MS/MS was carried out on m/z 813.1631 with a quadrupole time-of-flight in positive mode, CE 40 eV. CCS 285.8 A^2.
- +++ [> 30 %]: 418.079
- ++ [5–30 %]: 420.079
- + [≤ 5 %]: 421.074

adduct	[2M+Na]+
formula	C19H17N5OS2
